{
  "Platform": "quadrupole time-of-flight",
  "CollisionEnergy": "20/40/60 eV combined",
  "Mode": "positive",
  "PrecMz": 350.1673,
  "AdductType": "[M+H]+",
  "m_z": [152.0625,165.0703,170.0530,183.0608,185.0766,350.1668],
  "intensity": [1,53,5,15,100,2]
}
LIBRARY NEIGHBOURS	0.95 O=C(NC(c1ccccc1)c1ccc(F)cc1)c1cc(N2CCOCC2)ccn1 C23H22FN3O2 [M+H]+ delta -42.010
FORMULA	C21H20FN3O
FRAGMENTS	185.0766 C13H10F+, 183.0608 C13H8F+, 165.0703 C13H9+
SMILES	O=C(NC(c1ccccc1)c1ccc(F)cc1)C1CCCc2[nH]cnc21
NAME	N-[(4-fluorophenyl)(phenyl)methyl]-4,5,6,7-tetrahydro-1H-1,3-benzodiazole-4-carboxamide
